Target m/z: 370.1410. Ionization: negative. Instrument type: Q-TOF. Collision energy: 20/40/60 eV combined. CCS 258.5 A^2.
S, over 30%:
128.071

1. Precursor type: [M-H]-
2. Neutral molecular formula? C19H21N3O5
3. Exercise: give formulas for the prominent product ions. 128.071 C6H10NO2-
4. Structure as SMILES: COc1ccc(Oc2ccc(NC(=O)N3CCCC(C(=O)O)C3)cn2)cc1
5. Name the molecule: 1-{[6-(4-methoxyphenoxy)pyridin-3-yl]carbamoyl}piperidine-3-carboxylic acid
